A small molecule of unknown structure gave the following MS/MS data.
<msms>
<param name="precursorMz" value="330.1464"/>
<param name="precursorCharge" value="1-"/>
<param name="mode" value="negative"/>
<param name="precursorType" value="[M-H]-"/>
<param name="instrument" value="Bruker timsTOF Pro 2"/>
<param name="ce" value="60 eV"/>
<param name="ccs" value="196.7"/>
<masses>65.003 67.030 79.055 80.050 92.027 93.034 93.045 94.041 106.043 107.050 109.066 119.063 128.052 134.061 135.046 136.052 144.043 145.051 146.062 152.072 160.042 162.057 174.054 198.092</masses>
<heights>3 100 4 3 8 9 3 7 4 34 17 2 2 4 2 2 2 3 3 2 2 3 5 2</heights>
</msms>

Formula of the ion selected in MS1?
C17H20N3O4-
Lost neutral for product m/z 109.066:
C10H11N3O3
Formula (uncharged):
C17H21N3O4
Which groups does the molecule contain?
carboxylic acid, amide, piperidine, furan, pyrazole
In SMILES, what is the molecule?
CC(C)c1occc1C(=O)N1CCC(n2cc(C(=O)O)cn2)CC1
